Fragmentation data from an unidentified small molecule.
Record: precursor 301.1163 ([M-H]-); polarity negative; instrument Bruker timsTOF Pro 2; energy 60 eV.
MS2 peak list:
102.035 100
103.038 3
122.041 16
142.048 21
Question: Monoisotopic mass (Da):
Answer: 302.1231
Question: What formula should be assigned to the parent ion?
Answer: C17H15F2N2O-
Question: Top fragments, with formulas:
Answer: 142.048 C7H6F2N-, 122.041 C7H5FN-, 102.035 C7H4N-
Question: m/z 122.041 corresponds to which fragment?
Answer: C7H5FN-
Question: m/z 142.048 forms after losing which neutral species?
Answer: C10H9NO
Question: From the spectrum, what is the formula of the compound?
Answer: C17H16F2N2O
Question: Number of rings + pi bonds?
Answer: 10
Question: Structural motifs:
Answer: amide, secondary amine, benzene ring
Question: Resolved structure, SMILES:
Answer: O=C(Nc1cccc(C(F)F)c1)C1Cc2ccccc2CN1
